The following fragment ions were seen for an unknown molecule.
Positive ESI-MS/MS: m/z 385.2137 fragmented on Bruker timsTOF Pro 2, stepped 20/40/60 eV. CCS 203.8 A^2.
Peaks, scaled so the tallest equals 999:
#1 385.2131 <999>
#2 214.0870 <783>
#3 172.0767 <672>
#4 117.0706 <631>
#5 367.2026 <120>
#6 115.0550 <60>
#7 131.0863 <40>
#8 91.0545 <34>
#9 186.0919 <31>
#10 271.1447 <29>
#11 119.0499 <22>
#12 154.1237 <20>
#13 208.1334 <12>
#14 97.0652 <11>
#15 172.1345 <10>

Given [M+NH4]+, one obtains M = 385.2137 - 18.0338 = 367.1799 Da.
50 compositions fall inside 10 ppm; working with C20H22FN5O (-2.6 ppm; RDBE 12).
Product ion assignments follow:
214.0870 C11H10N4O+, loss of C9H16FN2
186.0919 C12H12NO+, loss of C8H14FN5
172.0767 C11H10NO+, loss of C9H16FN5
91.0545 C7H7+, loss of C13H19FN6O; benzyl/tropylium
Verdict: 1-[(4-fluorophenyl)methyl]-N-{2-methyl-[1,2,4]triazolo[1,5-a]pyridin-6-yl}piperidine-2-carboxamide, formula C20H22FN5O, SMILES Cc1nc2ccc(NC(=O)C3CCCCN3Cc3ccc(F)cc3)cn2n1.
